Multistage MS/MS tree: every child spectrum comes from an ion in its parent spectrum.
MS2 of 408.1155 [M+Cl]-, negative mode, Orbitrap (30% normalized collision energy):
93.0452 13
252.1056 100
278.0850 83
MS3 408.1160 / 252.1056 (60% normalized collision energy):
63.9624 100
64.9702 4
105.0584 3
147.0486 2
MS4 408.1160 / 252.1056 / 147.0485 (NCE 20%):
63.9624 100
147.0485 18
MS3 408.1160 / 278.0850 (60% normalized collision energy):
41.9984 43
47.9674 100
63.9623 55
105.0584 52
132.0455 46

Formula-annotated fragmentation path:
C19H23ClN3O3S-, minus C6H5ClN2O gives C13H18NO2S-, minus C7H7N gives C6H11O2S-
C19H23ClN3O3S-, minus C5H7ClN2 gives C14H16NO3S-
Determine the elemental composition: C19H23N3O3S
Annotated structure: O=C(Nc1cccnc1)Nc1cccc(CS(=O)(=O)C2CCCCC2)c1
